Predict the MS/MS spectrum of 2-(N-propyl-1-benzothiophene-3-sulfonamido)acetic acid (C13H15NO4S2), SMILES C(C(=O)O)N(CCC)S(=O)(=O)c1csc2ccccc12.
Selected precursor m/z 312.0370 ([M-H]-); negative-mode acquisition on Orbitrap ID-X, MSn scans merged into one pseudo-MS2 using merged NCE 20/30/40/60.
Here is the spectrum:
+++, >30%: 133.0116 / 56.9803 / 196.9740
++, 5-30%: 312.0374
+, <5%: 268.0474 / 204.0855 / 254.0317
